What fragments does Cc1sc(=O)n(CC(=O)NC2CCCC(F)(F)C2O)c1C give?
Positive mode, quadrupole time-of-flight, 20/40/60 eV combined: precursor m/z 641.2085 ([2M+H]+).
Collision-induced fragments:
321.1078	999	C13H19F2N2O3S+
170.0265	264	C7H8NO2S+
142.0334	158
114.0360	30
